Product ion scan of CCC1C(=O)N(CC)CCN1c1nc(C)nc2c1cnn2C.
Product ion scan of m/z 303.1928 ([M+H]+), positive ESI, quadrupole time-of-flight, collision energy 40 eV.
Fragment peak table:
m/z	intensità	assegnazione
140.108	0.82	C8H14NO+
147.067	0.12	C7H7N4+
148.074	0.12
149.083	0.16	C7H9N4+
162.091	0.11
163.090	0.18
164.094	0.17	C7H10N5+
176.095	0.65	C8H10N5+
188.094	0.20	C9H10N5+
190.110	0.64	C9H12N5+
204.125	0.17	C10H14N5+
216.125	0.18	C11H14N5+
217.121	0.16	C10H13N6+
274.154	0.12	C13H18N6O+
275.162	0.24	C13H19N6O+
303.193	1.00	C15H23N6O+
